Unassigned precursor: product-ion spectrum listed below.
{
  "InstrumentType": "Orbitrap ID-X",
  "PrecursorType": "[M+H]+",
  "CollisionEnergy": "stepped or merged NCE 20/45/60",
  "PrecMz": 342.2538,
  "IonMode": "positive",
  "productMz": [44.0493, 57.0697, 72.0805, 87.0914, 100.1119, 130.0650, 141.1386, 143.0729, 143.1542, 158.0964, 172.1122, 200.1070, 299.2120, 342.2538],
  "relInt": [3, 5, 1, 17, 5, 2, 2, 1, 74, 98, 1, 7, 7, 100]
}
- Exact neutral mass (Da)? 341.2467
- The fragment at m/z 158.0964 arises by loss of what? C10H20N2O
- Can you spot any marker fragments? 57.0697 = butyl cation
- Molecular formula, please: C21H31N3O
- Proposed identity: 3-(1-ETHYL-1H-INDOL-6-YL)-1-[4-(2-METHYLPROPYL)PIPERAZIN-1-YL]PROPAN-1-ONE
- Propose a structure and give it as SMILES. CCn1ccc2ccc(CCC(=O)N3CCN(CC(C)C)CC3)cc21
